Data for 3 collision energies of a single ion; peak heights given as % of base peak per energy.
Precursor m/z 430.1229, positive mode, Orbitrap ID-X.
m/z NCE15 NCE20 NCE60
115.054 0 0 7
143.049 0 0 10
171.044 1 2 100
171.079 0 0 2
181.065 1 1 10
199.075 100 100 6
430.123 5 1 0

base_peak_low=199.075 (C13H11O2+); base_peak_high=171.044 (C11H7O2+)
adduct: [M+H]+
fragments: 199.075 C13H11O2+, 171.044 C11H7O2+, 143.049 C10H7O+
formula: C21H20FN3O4S
smiles: CCOc1ccc2ccccc2c1C(=O)Nc1cc2c(cc1F)N(C)S(=O)(=O)N2C
